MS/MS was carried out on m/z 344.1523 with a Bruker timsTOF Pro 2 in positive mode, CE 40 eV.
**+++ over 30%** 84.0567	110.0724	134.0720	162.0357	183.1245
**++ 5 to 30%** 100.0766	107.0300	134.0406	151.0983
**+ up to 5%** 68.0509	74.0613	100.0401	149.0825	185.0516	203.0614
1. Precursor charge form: [M+H]+
2. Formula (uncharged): C17H18FN5O2
3. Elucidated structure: COC1CC(c2nc(C)n[nH]2)N(C(=O)c2cc3cc(F)ccc3[nH]2)C1
